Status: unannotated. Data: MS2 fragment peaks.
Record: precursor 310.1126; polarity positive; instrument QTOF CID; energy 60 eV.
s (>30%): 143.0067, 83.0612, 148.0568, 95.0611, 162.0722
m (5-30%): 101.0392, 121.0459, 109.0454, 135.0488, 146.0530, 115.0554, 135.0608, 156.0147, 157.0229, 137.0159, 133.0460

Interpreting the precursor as [M+H]+ gives M = 310.1126 - 1.0073, i.e. 309.1053 Da.
Mass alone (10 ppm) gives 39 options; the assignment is C15H17ClFN3O, error +2.9 ppm, RDBE 8.
Given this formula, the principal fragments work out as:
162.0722 C10H9FN+, loss of C5H9ClN2O
148.0568 C9H7FN+, loss of C6H11ClN2O
143.0067 C7H5ClF+, loss of C8H13N3O
121.0459 C8H6F+, loss of C7H12ClN3O
83.0612 C4H7N2+, loss of C11H11ClFNO
Candidate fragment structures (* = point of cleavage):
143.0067 *C(*)c1ccc(F)cc1Cl
83.0612 *c1cncn1C
Output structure Cn1cncc1CN1CCOC(c2ccc(F)cc2Cl)C1, formula C15H17ClFN3O.
